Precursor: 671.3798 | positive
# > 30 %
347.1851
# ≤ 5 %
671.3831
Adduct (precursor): [2M+Na]+. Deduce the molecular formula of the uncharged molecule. C19H24N4O. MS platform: Bruker timsTOF Pro 2. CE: 20/40/60 eV combined. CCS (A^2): 268.5.
